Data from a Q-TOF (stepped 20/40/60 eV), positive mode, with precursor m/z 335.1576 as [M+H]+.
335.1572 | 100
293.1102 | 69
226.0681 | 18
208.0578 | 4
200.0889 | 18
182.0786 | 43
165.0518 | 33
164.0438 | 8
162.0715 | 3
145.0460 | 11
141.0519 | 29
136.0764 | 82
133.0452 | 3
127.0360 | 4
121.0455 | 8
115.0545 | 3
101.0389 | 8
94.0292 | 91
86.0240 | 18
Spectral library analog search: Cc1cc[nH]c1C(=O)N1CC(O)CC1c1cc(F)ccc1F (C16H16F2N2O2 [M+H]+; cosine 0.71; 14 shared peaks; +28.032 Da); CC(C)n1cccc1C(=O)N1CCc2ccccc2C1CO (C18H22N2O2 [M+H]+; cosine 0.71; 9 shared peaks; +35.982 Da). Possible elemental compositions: C18H20F2N2O2 (+3.1 ppm), C18H23FN2OS (-3.6 ppm), C8H18F4N8O2 (+4.3 ppm); 50 CHNOPSFCl formulas within 10 ppm. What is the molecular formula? C18H20F2N2O2. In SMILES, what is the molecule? CC(C)n1cccc1C(=O)N1CC(O)CC1c1cc(F)ccc1F.
